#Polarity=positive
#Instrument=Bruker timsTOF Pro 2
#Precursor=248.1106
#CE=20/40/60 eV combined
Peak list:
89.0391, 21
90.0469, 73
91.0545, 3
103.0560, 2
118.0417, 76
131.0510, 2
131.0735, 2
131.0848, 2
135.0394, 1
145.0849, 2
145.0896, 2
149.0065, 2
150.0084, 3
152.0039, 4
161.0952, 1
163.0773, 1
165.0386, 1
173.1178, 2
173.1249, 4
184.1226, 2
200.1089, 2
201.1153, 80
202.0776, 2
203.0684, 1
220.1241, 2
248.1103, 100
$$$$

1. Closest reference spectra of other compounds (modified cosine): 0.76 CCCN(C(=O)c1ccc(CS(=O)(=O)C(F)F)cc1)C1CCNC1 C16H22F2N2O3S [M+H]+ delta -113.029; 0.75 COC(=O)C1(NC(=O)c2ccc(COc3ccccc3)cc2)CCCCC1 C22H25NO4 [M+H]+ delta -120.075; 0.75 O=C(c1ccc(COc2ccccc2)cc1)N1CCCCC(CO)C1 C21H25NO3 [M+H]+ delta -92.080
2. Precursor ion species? [M+H-NH3]+
3. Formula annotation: C14H20N2OS
4. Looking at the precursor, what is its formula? C14H18NOS+
5. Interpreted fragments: 201.1153 C13H15NO+; 118.0417 C8H6O+; 91.0545 C7H7+; 90.0469 C7H6+; 89.0391 C7H5+
6. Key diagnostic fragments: 91.0545 = benzyl/tropylium
7. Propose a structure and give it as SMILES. CSCc1ccc(C(=O)N2CCCC2CN)cc1
